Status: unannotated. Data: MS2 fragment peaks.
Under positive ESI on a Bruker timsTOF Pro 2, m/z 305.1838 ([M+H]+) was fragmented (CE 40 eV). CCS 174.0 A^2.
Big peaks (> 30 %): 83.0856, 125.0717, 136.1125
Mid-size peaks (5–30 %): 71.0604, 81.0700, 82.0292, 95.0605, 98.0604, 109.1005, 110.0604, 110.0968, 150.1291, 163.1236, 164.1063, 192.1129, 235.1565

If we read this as [M+H]+, the neutral should be 305.1838 - 1.0073 = 304.1765 Da.
Accurate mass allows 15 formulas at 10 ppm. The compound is C13H20N8O (+1.7 ppm, 8 rings plus double bonds).
Explaining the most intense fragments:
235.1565 C12H19N4O+, loss of CH2N4
192.1129 C10H14N3O+, loss of C3H7N5
83.0856 C6H11+, loss of C7H10N8O
81.0700 C6H9+, loss of C7H12N8O
These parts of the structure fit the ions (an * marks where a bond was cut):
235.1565 *CCNC(=O)c1nnn(CC2CCCC2)c1C
192.1129 *C(=O)c1nnn(CC2CCCC2)c1C
83.0856 *CC1CCCC1
81.0700 *CC1CCCC1
Final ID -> Cc1c(C(=O)NCCn2ncnn2)nnn1CC1CCCC1 | C13H20N8O
